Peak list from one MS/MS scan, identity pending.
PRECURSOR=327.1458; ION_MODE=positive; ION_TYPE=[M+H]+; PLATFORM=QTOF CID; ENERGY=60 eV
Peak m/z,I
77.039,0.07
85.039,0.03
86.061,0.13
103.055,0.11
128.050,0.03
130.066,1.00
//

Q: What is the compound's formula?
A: C17H18N4O3
Q: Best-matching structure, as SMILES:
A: Cc1nnc(C2COCCN2C(=O)Cc2c[nH]c3ccccc23)o1
